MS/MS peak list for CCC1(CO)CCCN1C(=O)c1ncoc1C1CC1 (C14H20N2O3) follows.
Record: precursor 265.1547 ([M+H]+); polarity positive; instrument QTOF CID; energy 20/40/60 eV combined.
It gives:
80.0508	119 C5H6N+
95.0866	142 C7H11+
108.0454	318 C6H6NO+
112.1130	53 C7H14N+
136.0401	875 C7H6NO2+
153.0667	53 C7H9N2O2+
165.0665	278 C8H9N2O2+
247.1448	1000 C14H19N2O2+
265.1562	94 C14H21N2O3+
